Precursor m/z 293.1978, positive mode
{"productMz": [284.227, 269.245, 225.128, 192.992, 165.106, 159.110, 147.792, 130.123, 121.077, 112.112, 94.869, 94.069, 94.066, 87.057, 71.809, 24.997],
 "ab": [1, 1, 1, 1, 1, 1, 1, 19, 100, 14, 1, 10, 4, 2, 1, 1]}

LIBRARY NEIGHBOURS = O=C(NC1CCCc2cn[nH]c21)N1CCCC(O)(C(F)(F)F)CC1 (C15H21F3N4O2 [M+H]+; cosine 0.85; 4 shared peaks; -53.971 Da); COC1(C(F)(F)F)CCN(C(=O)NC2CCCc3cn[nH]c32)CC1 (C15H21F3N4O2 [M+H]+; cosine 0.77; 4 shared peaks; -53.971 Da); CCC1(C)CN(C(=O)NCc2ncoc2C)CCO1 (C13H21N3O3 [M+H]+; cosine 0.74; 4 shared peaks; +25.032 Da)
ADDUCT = [M+H]+
CANDIDATE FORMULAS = C8H24N10S (-0.3 ppm), C12H25FN4O3 (-1.9 ppm), C15H24N4O2 (+2.0 ppm), C13H29N2O3P (-3.6 ppm); 10 CHNOPSFCl formulas within 10 ppm
FORMULA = C15H24N4O2
FRAGMENTS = 130.123 C7H16NO+, 121.077 C7H9N2+, 112.112 C7H14N+
SMILES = CN(CC1CCCC1O)C(=O)NC1CCCc2cn[nH]c21
INSTRUMENT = Bruker timsTOF Pro 2
COLLISION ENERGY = 40 eV
CCS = 168.1
